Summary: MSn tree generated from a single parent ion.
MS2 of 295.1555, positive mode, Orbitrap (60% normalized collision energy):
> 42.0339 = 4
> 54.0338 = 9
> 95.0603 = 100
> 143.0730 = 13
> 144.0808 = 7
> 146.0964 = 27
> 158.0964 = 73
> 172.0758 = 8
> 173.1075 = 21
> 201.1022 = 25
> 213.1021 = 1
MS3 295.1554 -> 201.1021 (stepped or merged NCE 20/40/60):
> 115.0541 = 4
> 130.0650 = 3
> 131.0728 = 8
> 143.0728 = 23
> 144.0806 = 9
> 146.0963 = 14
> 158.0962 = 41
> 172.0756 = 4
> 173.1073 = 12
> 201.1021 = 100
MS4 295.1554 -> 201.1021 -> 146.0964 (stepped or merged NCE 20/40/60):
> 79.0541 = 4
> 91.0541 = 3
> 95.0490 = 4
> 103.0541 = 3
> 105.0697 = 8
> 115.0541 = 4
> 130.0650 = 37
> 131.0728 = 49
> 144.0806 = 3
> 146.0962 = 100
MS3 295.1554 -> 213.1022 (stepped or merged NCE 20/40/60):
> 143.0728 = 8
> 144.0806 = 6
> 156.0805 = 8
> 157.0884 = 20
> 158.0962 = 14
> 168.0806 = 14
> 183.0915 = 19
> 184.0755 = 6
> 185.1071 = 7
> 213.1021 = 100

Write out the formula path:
C17H19N4O+ -(C5H6N2)-> C12H13N2O+ -(C2HNO)-> C10H12N+
C17H19N4O+ -(C4H6N2)-> C13H13N2O+
adduct: [M+H]+
formula: C17H18N4O
name: alosetron
smiles: Cc1[nH]cnc1CN1CCc2c(c3ccccc3n2C)C1=O
